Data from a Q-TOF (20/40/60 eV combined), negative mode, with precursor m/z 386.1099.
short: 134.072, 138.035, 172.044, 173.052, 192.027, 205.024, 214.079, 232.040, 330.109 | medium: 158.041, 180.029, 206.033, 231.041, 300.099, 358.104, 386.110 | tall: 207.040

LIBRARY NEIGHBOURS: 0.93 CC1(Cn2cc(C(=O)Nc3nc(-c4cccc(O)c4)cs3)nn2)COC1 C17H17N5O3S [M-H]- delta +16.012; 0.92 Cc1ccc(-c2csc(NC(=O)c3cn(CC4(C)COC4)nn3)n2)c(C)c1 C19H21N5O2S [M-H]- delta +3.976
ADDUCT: [M-H]-
CANDIDATE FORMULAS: C12H24Cl2FN7S (-0.8 ppm), C18H18FN5O2S (+1.7 ppm), C13H13F4N9O (-1.9 ppm), C16H26N3O2PS2 (-8.3 ppm); 127 CHNOPSFCl formulas within 10 ppm
FORMULA: C18H18FN5O2S
SMILES: C(=O)(Nc1nc(-c2ccc(F)cc2)c(C)s1)c1cn(CC2(C)COC2)nn1
